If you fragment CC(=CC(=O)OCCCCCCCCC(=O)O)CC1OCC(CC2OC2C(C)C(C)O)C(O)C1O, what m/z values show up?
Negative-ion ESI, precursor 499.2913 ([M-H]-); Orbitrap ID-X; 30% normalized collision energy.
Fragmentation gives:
High (above 30% of base peak):
173.1181
Mid (5-30%):
499.2888,325.1642
Low (below 5%):
279.1595,123.0451
